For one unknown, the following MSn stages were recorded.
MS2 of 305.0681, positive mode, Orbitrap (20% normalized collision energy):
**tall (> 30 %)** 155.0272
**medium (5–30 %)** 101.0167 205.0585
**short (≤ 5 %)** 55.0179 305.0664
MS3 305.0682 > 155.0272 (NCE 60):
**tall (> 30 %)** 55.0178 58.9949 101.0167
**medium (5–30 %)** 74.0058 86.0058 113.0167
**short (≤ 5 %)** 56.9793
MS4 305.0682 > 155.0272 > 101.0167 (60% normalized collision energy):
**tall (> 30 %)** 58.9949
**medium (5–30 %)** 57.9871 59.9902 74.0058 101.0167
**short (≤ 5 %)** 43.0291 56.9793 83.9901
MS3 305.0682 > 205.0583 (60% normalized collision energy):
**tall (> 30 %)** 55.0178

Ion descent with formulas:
C11H12F3N4OS+ -(C5H5F3N2)-> C6H7N2OS+ -(C3H2O)-> C3H5N2S+
C11H12F3N4OS+ -(C3H4N2S)-> C8H8F3N2O+
Q: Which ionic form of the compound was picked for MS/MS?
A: [M+H]+
Q: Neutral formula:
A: C11H11F3N4OS
Q: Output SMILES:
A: Cc1cc(C(F)(F)F)nn1CCC(=O)Nc1nccs1
